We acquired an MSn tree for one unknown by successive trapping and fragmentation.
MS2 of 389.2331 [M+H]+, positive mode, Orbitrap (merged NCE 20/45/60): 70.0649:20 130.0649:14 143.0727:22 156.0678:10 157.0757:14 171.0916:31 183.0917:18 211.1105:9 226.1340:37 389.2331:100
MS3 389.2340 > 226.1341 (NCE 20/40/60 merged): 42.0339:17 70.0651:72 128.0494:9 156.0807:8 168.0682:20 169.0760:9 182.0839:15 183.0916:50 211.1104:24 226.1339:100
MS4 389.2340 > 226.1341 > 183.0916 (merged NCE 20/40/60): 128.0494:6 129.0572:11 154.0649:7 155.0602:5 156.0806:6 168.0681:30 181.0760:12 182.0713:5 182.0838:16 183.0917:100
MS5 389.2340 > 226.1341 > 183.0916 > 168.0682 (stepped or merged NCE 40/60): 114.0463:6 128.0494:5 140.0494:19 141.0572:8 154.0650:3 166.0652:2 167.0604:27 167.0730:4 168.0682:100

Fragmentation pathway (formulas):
C24H29N4O+ -(C10H13NO)-> C14H16N3+ -(C2H5N)-> C12H11N2+ -(CH3)-> C11H8N2+
1. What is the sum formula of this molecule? C24H28N4O
2. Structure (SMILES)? Cc1cc(C)c(NC(=O)CN2CCN(c3ccnc4ccccc34)CC2)c(C)c1
